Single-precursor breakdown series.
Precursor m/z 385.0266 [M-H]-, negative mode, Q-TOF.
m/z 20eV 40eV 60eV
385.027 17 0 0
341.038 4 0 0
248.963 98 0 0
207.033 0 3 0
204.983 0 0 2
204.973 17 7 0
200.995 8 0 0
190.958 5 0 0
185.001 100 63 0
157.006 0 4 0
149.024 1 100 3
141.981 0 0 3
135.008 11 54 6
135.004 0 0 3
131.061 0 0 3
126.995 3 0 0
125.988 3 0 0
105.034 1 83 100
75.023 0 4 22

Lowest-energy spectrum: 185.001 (C8H6ClO3-) on top. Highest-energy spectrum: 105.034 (C7H5O-) on top.
Fragments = 248.963 C8H6ClO5S-, 204.973 C7H6ClO3S-, 185.001 C8H6ClO3-, 149.024 C8H5O3-, 135.008 C7H3O3-, 105.034 C7H5O-
Formula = C15H15ClN2O6S
Smiles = COc1cc(S(=O)(=O)Nc2c(C)noc2C2CC2)c(Cl)cc1C(=O)O
